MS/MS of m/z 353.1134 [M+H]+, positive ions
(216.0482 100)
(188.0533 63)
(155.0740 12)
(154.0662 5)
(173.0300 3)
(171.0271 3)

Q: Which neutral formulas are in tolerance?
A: C17H18F2N2O2S (+1.2 ppm), C12H18F6N2OS (+4.9 ppm), C13H22Cl2F4N2 (-9.9 ppm); 109 CHNOPSFCl formulas within 10 ppm
Q: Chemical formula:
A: C17H18F2N2O2S
Q: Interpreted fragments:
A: 216.0482 C12H10NOS+, 188.0533 C11H10NS+
Q: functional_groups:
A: amide, thiophene
Q: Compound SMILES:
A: O=C(c1c(-n2cccc2)sc2c1CCC2)N1CCOCC(F)(F)C1
Q: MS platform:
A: Bruker timsTOF Pro 2
Q: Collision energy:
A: 40 eV
Q: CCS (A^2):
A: 171.7
